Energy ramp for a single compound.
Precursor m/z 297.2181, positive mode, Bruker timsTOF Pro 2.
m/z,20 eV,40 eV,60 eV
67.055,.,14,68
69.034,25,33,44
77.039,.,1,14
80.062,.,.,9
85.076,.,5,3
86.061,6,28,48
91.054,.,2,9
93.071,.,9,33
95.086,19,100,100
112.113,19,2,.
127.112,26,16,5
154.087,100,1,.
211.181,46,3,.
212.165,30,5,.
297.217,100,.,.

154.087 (C8H12NO2+) is most intense at low collision energy but is overtaken by 95.086 (C7H11+) at high collision energy.
1. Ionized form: [M+H]+
2. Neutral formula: C16H28N2O3
3. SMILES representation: COC1(C)CC(NC(=O)CCCNC(=O)C2CC2)C1(C)C
